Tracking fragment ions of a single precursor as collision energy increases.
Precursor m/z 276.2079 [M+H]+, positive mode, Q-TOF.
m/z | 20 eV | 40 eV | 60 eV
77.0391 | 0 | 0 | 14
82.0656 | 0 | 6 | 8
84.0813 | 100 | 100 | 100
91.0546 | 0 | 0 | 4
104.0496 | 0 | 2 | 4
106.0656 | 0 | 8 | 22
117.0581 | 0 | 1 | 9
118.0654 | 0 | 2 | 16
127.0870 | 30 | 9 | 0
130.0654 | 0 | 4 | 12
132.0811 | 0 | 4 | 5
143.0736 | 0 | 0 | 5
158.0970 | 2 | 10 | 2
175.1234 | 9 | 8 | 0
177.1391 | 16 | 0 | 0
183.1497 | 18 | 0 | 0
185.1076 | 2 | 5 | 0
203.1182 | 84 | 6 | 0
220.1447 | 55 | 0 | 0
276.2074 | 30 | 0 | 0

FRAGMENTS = 220.1447 C12H18N3O+; 203.1182 C12H15N2O+; 183.1497 C10H19N2O+; 177.1391 C11H17N2+; 158.0970 C11H12N+; 130.0654 C9H8N+; 127.0870 C6H11N2O+; 118.0654 C8H8N+
FORMULA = C16H25N3O
SMILES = CC(C)(C)NC(=O)N1CCCC(Nc2ccccc2)C1
